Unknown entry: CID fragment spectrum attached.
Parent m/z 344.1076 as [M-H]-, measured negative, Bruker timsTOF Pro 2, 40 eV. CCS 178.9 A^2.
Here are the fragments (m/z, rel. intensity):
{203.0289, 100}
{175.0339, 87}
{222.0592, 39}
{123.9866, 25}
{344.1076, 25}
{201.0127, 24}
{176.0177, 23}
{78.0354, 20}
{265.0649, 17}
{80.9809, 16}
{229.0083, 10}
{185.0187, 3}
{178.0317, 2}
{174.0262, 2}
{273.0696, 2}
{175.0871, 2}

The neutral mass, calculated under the [M-H]- assumption, is 344.1076 + 1.0073 = 345.1149 Da.
Formula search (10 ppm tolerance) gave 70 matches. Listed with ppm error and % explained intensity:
C17H19N3O3S +0.5 ppm, 100%
C11H20N7O2PS +3.5 ppm, 97%
C10H16FN9O2S +4.9 ppm, 100%
Coverage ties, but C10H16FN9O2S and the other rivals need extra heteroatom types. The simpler C17H19N3O3S is right (+0.5 ppm; RDBE 10).
Interpreting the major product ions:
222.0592 C11H12NO2S-, loss of C6H6N2O
203.0289 C10H7N2OS-, loss of C7H11NO2
201.0127 C10H5N2OS-, loss of C7H13NO2
175.0339 C9H7N2S-, loss of C8H11NO3
123.9866 C5H2NOS-, loss of C12H16N2O2
Assigned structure CC1CN(C(=O)c2sccc2NC(=O)c2ccncc2)CC(C)O1; molecular formula C17H19N3O3S.
